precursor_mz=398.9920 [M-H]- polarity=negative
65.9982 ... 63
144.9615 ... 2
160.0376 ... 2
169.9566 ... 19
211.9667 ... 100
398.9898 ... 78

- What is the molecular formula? C17H9Cl2F3N2O2
- Double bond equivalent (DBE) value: 12
- 2D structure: N#CC(C(=O)Nc1ccc(C(F)(F)F)cc1)=C(O)c1cc(Cl)cc(Cl)c1
- State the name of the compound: TPC2-A1-N
- Instrument: Orbitrap ID-X, MSn scans merged into one pseudo-MS2
- Collision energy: stepped or merged NCE 20/40/45/60
